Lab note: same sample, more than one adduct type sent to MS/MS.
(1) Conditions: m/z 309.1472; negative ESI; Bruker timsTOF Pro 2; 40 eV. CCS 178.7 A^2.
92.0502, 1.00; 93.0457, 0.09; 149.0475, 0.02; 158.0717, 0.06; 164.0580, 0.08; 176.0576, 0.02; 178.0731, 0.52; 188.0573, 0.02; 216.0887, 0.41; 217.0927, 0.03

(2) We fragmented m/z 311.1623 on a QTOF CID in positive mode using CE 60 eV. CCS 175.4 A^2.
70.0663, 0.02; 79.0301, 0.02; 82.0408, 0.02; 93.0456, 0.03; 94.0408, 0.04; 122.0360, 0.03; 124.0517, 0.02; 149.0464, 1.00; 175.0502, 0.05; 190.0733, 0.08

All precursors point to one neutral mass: 310.1545 from 309.1472 as [M-H]-, 310.1550 from 311.1623 as [M+H]+.
FORMULA	C16H18N6O
FRAGMENTS	from the [M+H]+ precursor, 190.0733 C8H8N5O+; 175.0502 C7H5N5O+; 149.0464 C6H5N4O+
SMILES	Cn1ncc2c(=O)[nH]c(N3CCC(Nc4ccccc4)C3)nc21
NAME	1-methyl-6-[3-(phenylamino)pyrrolidin-1-yl]-1H,4H,5H-pyrazolo[3,4-d]pyrimidin-4-one
